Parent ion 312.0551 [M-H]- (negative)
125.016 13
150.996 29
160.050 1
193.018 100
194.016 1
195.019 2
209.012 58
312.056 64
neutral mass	313.0618
formula	C16H12ClN3O2
fragments	150.996 C8H4ClO-, 125.016 C7H6Cl-
smiles	O=C(Cc1ccc(Cl)cc1)Nc1nonc1-c1ccccc1
name	2-(4-chlorophenyl)-N-(4-phenyl-1,2,5-oxadiazol-3-yl)acetamide
instrument	Bruker timsTOF Pro 2
collision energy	stepped 20/40/60 eV
ccs	169.2
